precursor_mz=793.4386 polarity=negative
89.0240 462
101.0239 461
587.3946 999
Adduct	[M-H]-
Neutral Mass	794.4453
Formula	C42H66O14
Fragments	587.3946 C35H55O7-, 101.0239 C4H5O3-, 89.0240 C3H5O3-
Class	Lipids and lipid-like molecules > Prenol lipids > Terpene glycosides
Smiles	CC1OC(OC2CCC3(C)C(CCC4(C)C3CC=C3C5CC(C)(C)CCC5(C(=O)OC5OC(CO)C(O)C(O)C5O)CCC34C(=O)O)C2(C)C)C(O)C(O)C1O
Main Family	Rubiaceae
Instrument	Orbitrap ID-X
Collision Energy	30% (normalized)
